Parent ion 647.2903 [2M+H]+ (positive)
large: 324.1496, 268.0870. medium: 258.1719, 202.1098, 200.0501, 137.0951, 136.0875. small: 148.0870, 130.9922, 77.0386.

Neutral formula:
C14H21N5O2S
Major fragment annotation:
136.0875 C7H10N3+
SMILES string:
Cc1c(C2CC2)n[nH]c1NS(=O)(=O)c1cnn(C(C)(C)C)c1
Which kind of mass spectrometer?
Bruker timsTOF Pro 2
Energy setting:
60 eV
Collision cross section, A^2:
258.0
